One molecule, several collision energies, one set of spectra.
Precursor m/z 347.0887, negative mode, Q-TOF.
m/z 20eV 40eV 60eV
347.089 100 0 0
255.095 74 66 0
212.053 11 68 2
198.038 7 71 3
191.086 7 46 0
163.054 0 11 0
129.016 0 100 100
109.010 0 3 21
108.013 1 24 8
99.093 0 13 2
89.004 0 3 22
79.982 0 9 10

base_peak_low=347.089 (C14H17F2N2O4S-); base_peak_high=129.016 (C6H3F2O-)
Adduct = [M-H]-
Formula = C14H18F2N2O4S
Smiles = CCS(=O)(=O)N1CCN(C(=O)c2cc(F)cc(F)c2O)C(C)C1
